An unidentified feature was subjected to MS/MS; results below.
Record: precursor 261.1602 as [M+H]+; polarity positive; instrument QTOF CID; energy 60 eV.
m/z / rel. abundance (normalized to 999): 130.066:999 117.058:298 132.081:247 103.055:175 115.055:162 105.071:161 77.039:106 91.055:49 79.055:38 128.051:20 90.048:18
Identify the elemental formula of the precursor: C15H21N2O2+. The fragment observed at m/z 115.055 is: C9H7+. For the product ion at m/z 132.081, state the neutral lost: C6H11NO2. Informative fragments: 91.055 = benzyl/tropylium, 77.039 = phenyl. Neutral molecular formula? C15H20N2O2. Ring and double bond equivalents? 7. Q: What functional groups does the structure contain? amide, secondary amine, benzene ring. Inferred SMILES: O=C(NC1CCOCC1)C1Cc2ccccc2CN1.
